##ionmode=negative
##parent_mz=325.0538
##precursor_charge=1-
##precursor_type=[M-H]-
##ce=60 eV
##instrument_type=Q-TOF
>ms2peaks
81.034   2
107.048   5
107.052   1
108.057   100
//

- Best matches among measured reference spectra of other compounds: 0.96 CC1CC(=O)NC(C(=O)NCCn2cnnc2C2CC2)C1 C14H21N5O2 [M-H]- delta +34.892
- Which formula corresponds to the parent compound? C13H15ClN4O2S
- MS2 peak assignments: 108.057 C5H6N3-
- Can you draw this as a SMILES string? O=S(=O)(NCCn1cnnc1C1CC1)c1ccccc1Cl
